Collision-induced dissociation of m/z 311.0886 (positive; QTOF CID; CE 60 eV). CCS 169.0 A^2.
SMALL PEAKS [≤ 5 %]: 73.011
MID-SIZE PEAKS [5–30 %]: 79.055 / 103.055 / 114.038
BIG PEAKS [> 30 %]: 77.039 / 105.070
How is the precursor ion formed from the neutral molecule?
[M+H]+
Give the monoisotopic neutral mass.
310.0810
Write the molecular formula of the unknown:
C14H18N2O2S2
Give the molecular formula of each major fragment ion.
105.070 C8H9+; 79.055 C6H7+; 77.039 C6H5+
Which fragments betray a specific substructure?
77.039 = phenyl
rdbe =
7
Inferred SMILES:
Cc1cnc(CCNS(=O)(=O)Cc2ccccc2C)s1
